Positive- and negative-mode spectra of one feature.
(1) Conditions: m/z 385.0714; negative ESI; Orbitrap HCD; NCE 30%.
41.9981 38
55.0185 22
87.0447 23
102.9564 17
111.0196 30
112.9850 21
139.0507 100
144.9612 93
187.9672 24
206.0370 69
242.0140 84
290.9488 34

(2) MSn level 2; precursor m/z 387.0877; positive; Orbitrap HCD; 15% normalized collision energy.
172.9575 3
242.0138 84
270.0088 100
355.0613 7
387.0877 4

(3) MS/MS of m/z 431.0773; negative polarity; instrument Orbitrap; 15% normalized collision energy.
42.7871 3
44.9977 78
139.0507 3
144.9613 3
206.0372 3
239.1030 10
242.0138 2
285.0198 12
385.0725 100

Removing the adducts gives 386.0787 from 385.0714 as [M-H]-; 386.0804 from 387.0877 as [M+H]+; 386.0791 from 431.0773 as [M+HCOO]-.
- Neutral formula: C17H20Cl2N2O4
- Peak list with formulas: from the [M+HCOO]- precursor, 385.0725 C17H19Cl2N2O4-, 239.1030 C11H15N2O4-, 206.0372 C11H9ClNO-, 44.9977 CHO2-
- Proposed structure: COC(=O)C(C)CNC(=O)C1CCCN1C(=O)c1cc(Cl)cc(Cl)c1
